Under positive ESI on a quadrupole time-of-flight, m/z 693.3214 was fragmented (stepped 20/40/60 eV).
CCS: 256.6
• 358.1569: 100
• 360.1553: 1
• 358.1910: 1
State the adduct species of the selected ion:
[2M+Na]+
Proposed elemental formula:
C17H25N3O2S
